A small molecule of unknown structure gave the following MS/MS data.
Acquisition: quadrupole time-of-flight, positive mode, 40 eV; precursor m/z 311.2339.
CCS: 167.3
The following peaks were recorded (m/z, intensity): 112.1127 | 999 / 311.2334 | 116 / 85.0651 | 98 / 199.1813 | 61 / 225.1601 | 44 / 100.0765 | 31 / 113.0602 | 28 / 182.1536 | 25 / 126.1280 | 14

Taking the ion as [M+H]+, the neutral mass is 311.2339 - 1.0073 = 310.2266 Da.
Within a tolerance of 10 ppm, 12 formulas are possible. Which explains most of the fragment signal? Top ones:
C10H30N8OS +1.0 ppm, 96%
C17H30N2O3 +3.2 ppm, 100%
C11H31N6O2P +6.5 ppm, 98%
C10H27FN8O2 +8.1 ppm, 98%
C12H28F2N6O -8.5 ppm, 93%
Result: C17H30N2O3 (+3.2 ppm, RDBE 4). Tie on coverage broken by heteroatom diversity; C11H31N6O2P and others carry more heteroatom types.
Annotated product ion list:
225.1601 C12H21N2O2+, loss of C5H10O
199.1813 C11H23N2O+, loss of C6H8O2
112.1127 C7H14N+, loss of C10H17NO3
100.0765 C5H10NO+, loss of C12H21NO2; methylene-morpholinium
85.0651 C5H9O+, loss of C12H22N2O2
The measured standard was 4-{2-[1-(oxane-3-carbonyl)piperidin-4-yl]ethyl}morpholine (C17H30N2O3), SMILES O=C(C1CCCOC1)N1CCC(CCN2CCOCC2)CC1.
